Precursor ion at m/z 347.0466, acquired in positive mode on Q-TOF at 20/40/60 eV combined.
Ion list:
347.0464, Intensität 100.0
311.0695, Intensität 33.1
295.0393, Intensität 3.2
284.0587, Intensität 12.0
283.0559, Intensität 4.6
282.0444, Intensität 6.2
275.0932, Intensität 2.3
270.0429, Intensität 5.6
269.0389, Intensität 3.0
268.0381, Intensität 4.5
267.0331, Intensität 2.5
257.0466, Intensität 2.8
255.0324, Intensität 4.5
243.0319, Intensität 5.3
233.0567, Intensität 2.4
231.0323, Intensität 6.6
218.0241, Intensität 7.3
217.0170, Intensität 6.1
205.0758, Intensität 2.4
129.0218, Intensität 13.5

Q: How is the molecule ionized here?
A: [M+H]+
Q: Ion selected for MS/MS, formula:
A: C16H13Cl2N4O+
Q: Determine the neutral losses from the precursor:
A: ClH (hydrogen chloride) to 311.0695
Q: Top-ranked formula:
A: C16H12Cl2N4O
Q: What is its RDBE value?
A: 12
Q: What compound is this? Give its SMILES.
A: Cn1ncc(Cl)c1C=C1CCn2c1nc1cc(Cl)ccc1c2=O
